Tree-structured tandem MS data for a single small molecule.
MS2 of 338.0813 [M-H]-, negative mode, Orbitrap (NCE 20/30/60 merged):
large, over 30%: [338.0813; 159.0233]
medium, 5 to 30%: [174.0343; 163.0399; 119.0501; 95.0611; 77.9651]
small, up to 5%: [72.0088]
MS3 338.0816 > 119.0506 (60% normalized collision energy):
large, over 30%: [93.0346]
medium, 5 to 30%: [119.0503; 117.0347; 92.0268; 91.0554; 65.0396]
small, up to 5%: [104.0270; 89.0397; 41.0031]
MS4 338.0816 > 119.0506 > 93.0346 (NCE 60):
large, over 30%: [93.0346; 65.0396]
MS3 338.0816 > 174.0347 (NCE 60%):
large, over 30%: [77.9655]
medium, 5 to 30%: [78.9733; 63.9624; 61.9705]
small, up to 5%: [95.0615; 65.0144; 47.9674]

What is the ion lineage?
C14H16N3O5S- -(C6H9N3O4S)-> C8H7O- -(C2H2)-> C6H5O-
Formula: C14H17N3O5S
Smiles: Cc1c(S(=O)(=O)NC(Cc2ccc(O)cc2)C(=O)O)cnn1C
